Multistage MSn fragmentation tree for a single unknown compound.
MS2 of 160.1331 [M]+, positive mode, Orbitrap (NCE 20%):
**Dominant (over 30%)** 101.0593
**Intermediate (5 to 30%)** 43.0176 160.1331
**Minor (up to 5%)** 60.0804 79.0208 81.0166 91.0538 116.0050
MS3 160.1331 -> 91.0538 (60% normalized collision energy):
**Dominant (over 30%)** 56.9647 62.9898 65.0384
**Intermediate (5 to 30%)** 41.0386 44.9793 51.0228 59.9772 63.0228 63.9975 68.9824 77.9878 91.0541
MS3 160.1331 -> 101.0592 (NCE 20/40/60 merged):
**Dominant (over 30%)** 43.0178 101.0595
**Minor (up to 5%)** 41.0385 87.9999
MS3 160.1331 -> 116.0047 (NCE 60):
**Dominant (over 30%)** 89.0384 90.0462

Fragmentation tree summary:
C8H18NO2+ -(C3H9N)-> C5H9O2+
Q: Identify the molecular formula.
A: C8H18NO2+
Q: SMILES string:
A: CC(=O)OC(C)C[N+](C)(C)C
Q: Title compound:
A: CAS-62-51-1
